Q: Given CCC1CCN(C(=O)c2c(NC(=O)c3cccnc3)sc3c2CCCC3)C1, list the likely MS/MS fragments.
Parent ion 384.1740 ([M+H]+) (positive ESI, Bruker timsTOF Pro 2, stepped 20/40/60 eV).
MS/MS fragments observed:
78.034 23
100.112 100
106.029 52
285.070 81
287.068 6
384.174 4
CCS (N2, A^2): 196.7
